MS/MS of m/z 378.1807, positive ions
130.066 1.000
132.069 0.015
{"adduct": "[M+H]+", "neutral_mass": "377.1739", "candidate_formulas": "C12H29F2N5O2S2 (+0.9 ppm), C22H23N3O3 (-1.4 ppm), C12H24ClF4N7 (+4.3 ppm), C16H28ClN3O5 (+4.4 ppm), C18H29ClFNO4 (-9.3 ppm); 73 CHNOPSFCl formulas within 10 ppm", "formula": "C22H23N3O3", "rdbe": "13", "smiles": "COC(=O)c1ccc(C(=O)N2CCN(Cc3cc4ccccc4[nH]3)CC2)cc1", "instrument": "Bruker timsTOF Pro 2", "collision_energy": "20 eV", "ccs": "198.2"}
